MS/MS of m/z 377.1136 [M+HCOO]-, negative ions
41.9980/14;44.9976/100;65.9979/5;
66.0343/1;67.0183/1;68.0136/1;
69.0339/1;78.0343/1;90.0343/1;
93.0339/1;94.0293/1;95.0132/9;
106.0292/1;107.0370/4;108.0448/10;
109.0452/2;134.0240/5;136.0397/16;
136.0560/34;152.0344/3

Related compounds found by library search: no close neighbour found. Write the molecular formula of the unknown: C17H17FN2O4. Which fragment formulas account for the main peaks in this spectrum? 136.0560 C8H7FN-, 136.0397 C7H6NO2-, 134.0240 C7H4NO2-, 108.0448 C6H6NO-, 107.0370 C6H5NO-, 44.9976 CHO2-, 41.9980 CNO-. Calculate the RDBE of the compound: 10. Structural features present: methoxy; urea; benzene ring; aryl fluoride. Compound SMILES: C1Oc2ccc(NC(=O)NCC(OC)c3cccc(F)c3)cc2O1. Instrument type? Orbitrap ID-X. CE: NCE 60%.
